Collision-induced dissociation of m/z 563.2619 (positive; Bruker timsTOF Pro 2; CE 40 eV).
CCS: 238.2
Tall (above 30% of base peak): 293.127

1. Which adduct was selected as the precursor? [2M+Na]+
2. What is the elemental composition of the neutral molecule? C16H18N2O2
3. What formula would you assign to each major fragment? 293.127 C16H18N2NaO2+
